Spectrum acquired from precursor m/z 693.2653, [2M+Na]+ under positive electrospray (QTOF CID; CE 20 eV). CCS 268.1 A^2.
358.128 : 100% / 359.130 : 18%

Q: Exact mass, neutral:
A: 335.1382
Q: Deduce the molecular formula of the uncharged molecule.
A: C18H17N5O2
Q: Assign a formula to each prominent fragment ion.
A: 358.128 C18H17N5NaO2+
